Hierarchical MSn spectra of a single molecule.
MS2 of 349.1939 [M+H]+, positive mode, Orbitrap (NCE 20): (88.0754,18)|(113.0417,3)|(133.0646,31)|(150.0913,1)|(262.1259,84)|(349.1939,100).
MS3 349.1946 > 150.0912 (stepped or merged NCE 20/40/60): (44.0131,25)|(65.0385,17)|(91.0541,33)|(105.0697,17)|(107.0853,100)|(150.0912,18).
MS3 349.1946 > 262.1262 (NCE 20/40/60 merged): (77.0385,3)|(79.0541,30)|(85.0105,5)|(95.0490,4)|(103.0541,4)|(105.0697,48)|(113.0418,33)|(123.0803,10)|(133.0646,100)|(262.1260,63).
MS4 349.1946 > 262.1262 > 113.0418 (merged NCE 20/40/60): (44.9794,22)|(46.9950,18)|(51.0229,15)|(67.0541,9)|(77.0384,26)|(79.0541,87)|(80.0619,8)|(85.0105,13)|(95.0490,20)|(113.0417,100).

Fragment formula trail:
C19H29N2O2S+ -(C10H17NOS)-> C9H12NO+
C19H29N2O2S+ -(C4H9NO)-> C15H20NOS+ -(C9H11NO)-> C6H9S+
Q: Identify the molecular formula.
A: C19H28N2O2S
Q: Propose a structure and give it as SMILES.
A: Cc1ccc(C)c(C(=O)NCC2(N3CCOCC3)CCSCC2)c1
